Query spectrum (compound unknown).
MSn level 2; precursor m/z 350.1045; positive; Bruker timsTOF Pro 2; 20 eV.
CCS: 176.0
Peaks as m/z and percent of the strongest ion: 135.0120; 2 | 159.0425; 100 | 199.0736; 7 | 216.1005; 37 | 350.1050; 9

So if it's [M+H]+, the molecule itself is 350.1045 - 1.0073 = 349.0972 Da.
Taking C15H18F3NO3S from the 84 candidates at 10 ppm (+3.7 ppm error, RDBE 6).
Fragment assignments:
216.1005 C11H13F3N+, loss of C4H6O3S
199.0736 C11H10F3+, loss of C4H9NO3S
159.0425 C8H6F3+, loss of C7H13NO3S
Fragment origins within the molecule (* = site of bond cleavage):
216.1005 *N(Cc1ccc(C(F)(F)F)cc1)C1CC1
159.0425 *Cc1ccc(C(F)(F)F)cc1
Verdict: N-cyclopropyl-2-methanesulfonyl-N-{[4-(trifluoromethyl)phenyl]methyl}propanamide, formula C15H18F3NO3S, SMILES CC(C(=O)N(Cc1ccc(C(F)(F)F)cc1)C1CC1)S(C)(=O)=O.
